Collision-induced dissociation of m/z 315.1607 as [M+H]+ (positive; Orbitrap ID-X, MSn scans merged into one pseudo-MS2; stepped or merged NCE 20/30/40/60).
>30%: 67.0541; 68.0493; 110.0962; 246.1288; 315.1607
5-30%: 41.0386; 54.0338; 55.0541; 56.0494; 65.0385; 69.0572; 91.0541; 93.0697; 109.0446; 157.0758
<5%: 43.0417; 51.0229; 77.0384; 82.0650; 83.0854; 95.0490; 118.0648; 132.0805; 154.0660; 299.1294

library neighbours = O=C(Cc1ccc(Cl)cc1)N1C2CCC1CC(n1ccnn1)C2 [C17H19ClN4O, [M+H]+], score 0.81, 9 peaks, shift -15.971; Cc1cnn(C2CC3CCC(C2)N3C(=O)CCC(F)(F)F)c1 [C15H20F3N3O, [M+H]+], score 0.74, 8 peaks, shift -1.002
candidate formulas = C12H19F5N4 (+1.4 ppm), C16H23FO5 (+1.5 ppm), C17H19FN4O (-2.8 ppm), C12H22N6O2S (+3.0 ppm); 19 CHNOPSFCl formulas within 5 ppm
formula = C17H19FN4O
smiles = O=C(Cc1ccc(F)cc1)N1C2CCC1CC(n1cncn1)C2
